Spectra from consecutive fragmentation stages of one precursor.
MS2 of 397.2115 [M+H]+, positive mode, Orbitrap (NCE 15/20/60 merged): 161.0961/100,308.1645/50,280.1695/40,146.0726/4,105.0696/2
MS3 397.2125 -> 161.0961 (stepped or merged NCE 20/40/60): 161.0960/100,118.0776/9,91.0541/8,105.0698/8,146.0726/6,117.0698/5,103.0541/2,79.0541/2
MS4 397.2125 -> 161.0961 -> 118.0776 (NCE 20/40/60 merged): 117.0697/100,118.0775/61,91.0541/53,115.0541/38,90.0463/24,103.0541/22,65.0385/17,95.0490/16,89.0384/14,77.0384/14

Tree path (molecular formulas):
C23H29N2O4+ -(C12H16N2O3)-> C11H13O+ -(C2H3O)-> C9H10+
formula	C23H28N2O4
smiles	O=C(NCC(=O)OC)C(Cc1ccccc1)NC(=O)c1ccc(C(C)(C)C)cc1
name	methyl N-((4-tert-butylphenyl)carbonyl)phenylalanylglycinate
